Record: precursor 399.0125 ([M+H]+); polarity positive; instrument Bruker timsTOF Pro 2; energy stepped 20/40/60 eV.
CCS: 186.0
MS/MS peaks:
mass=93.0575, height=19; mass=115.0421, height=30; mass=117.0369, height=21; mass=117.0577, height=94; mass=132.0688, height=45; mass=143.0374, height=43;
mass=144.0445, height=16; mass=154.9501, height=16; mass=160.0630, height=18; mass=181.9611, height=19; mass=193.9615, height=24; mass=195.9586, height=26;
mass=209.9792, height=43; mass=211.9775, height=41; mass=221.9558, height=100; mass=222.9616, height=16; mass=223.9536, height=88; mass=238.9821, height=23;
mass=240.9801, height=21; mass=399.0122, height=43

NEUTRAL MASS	398.0048
FORMULA	C14H15BrN4O3S
SMILES	CC1(NC(=O)c2cn(-c3cccc(Br)c3)nn2)CCS(=O)(=O)C1
